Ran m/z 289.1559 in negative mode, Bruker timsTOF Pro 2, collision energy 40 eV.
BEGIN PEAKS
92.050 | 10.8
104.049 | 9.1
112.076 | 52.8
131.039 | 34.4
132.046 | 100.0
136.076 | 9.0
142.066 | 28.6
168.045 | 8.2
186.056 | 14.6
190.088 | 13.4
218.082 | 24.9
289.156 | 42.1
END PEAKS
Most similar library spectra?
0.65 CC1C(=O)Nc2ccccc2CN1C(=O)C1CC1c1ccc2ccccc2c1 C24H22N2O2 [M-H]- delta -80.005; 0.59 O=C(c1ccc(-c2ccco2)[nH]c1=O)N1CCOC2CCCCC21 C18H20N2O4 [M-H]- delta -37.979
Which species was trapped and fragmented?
[M-H]-
exact_mass_neutral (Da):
290.1630
MolecularFormula:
C16H22N2O3
Molecular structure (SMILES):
COCc1ccccc1NC(=O)C1CC(=O)N(C(C)C)C1
